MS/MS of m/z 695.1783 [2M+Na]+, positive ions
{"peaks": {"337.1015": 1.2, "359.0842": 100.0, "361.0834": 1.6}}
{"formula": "C16H17FN2O3S", "instrument": "Bruker timsTOF Pro 2", "collision_energy": "20 eV", "ccs": "245.2"}
